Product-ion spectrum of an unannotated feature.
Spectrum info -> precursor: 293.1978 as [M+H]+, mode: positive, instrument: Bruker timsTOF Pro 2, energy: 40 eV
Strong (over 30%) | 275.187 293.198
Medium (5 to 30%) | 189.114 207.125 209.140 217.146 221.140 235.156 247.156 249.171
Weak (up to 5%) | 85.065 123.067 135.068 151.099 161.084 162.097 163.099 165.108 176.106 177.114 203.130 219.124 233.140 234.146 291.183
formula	C15H24N4O2
smiles	CC1CN(c2cc(N3CCCC3CO)ncn2)CCCO1
